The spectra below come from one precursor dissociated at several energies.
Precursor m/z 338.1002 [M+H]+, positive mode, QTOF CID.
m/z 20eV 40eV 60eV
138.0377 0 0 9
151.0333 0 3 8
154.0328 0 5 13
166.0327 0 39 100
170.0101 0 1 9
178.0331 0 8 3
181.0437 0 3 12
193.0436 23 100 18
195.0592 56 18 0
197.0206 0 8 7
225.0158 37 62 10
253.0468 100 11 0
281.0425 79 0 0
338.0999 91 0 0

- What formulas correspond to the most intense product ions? 281.0425 C12H13N2O2S2+, 253.0468 C11H13N2OS2+, 225.0158 C9H9N2OS2+, 195.0592 C9H11N2OS+, 193.0436 C9H9N2OS+, 181.0437 C8H9N2OS+
- Anyone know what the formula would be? C15H19N3O2S2
- SMILES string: Cc1sc2nc(CSC(C)C(=O)NC3CC3)[nH]c(=O)c2c1C
